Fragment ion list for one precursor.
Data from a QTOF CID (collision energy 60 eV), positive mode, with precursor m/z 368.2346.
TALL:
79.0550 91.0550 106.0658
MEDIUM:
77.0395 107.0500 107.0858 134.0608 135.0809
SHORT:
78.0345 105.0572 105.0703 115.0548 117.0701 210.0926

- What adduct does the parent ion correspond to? [M+H]+
- Composition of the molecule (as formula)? C22H29N3O2
- Groups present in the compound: amide; tertiary amine; benzene ring; piperazine
- Candidate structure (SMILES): CCOc1ccccc1CN1CCN(C(=O)c2cc[nH]c2C2CC2)C(C)C1
